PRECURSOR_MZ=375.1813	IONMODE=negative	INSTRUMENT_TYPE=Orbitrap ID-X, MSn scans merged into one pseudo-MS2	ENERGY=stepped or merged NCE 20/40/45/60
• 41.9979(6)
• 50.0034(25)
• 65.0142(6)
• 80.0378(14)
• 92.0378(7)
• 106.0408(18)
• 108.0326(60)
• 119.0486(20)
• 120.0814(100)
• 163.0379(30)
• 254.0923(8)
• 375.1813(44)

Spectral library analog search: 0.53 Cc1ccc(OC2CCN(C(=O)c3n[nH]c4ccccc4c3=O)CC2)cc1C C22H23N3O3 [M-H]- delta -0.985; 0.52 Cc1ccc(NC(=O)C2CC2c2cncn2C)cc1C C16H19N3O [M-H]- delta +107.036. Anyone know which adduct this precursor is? [M-H]-. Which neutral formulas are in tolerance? C11H26F2N6O6 (+1.0 ppm), C22H24N4O2 (-3.6 ppm), C10H30ClN8O3P (+5.0 ppm); 37 CHNOPSFCl formulas within 5 ppm. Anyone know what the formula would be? C22H24N4O2. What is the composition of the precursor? C22H23N4O2-. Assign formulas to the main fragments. 163.0379 C7H5N3O2-, 120.0814 C8H10N-, 108.0326 C5H4N2O-. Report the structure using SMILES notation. Cc1cccc(C)c1NC(=O)CNC(=O)c1cnn(Cc2ccccc2)c1C.
